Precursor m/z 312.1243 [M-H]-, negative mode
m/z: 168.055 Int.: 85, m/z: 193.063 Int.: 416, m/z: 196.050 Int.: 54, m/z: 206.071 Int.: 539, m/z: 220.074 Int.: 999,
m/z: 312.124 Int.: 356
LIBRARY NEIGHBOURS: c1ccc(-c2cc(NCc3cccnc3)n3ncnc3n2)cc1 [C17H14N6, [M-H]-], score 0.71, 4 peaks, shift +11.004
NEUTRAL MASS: 313.1327
FORMULA: C19H15N5
SMILES: Cc1cc(NCc2ccccn2)n2c(nc3ccccc32)c1C#N
INSTRUMENT: Orbitrap ID-X
COLLISION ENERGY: NCE 45
